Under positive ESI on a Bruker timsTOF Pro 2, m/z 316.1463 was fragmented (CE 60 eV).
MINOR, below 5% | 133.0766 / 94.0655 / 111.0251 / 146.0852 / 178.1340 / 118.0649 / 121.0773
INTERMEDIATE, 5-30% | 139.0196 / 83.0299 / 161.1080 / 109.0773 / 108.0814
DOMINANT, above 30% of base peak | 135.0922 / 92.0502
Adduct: [M+H]+
Candidate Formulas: C18H22NO2P (+0.7 ppm), C17H18FN3O2 (+2.3 ppm), C15H23FNO3P (-3.0 ppm), C9H22FN5O4S (+4.3 ppm), C10H23F2N5S2 (+8.7 ppm); 34 CHNOPSFCl formulas within 10 ppm
Formula: C17H18FN3O2
Fragments: 139.0196 C7H4FO2+, 135.0922 C8H11N2+, 133.0766 C8H9N2+, 83.0299 C5H4F+
Smiles: Cc1ccnc(N2CCN(C(=O)c3c(O)cccc3F)CC2)c1
